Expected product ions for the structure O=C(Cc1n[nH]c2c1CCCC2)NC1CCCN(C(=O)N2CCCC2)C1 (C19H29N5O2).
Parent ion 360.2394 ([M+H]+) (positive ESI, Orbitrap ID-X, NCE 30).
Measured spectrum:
{72.081 | 21 (C4H10N+) / 84.081 | 999 (C5H10N+) / 98.060 | 58 (C5H8NO+) / 128.071 | 32 / 162.103 | 116 (C9H12N3+) / 163.087 | 73 (C9H11N2O+) / 181.134 | 93 (C10H17N2O+) / 198.160 | 243 (C10H20N3O+) / 245.177 | 180 (C14H21N4+) / 289.166 | 332 (C15H21N4O2+) / 360.240 | 93 (C19H30N5O2+)}
